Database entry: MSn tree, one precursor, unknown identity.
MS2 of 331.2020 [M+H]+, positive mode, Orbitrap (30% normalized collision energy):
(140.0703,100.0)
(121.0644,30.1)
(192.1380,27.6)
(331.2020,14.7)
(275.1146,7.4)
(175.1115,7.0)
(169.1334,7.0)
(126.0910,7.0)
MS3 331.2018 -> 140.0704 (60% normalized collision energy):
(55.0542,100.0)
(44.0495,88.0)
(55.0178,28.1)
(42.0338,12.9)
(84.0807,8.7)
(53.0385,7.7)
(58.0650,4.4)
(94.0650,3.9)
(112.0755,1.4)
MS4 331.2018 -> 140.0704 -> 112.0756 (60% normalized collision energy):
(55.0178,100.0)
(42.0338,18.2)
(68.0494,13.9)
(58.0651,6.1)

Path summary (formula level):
C19H27N2O3+ -(C12H17NO)-> C7H10NO2+ -(CO)-> C6H10NO+
Formula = C19H26N2O3
Smiles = C1CC(Cc2ccccc2OC)N(C(=O)C2CCN(C)C(=O)C2)C1
